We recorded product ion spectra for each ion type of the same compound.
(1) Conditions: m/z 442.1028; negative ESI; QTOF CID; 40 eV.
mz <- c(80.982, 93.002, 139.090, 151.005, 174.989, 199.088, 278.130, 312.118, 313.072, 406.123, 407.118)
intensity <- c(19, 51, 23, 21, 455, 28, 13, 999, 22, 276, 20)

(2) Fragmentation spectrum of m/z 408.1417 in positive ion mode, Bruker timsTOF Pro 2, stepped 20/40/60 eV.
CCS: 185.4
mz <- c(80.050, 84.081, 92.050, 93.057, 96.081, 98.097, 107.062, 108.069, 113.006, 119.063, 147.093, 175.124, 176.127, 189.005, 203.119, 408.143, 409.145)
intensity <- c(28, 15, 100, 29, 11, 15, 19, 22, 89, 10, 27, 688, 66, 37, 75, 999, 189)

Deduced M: 407.1334 from 442.1028 as [M+Cl]-, 407.1344 from 408.1417 as [M+H]+.
FORMULA: C19H25N3O3S2
FRAGMENTS: from the [M+Cl]- precursor, 406.123 C19H24N3O3S2-, 312.118 C17H18N3OS-, 174.989 C6H7O2S2-, 93.002 C2H5O2S-
SMILES: CCS(=O)(=O)c1ccc(CNC(=O)C2CCCCN2Cc2ccncc2)s1
NAME: N-{[5-(ethanesulfonyl)thiophen-2-yl]methyl}-1-[(pyridin-4-yl)methyl]piperidine-2-carboxamide
